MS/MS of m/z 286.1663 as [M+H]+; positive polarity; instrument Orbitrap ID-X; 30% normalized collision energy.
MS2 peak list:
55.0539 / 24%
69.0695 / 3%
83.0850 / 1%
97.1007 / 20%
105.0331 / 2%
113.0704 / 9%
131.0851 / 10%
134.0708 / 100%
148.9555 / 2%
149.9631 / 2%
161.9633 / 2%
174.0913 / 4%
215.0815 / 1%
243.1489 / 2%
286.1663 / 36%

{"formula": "C15H19N5O", "groups": "amide; benzene ring", "smiles": "O=C(CC1CCCCC1)Nc1cccc(-n2cnnn2)c1", "name": "2-CYCLOHEXYL-N-[3-(1H-1,2,3,4-TETRAAZOL-1-YL)PHENYL]ACETAMIDE"}
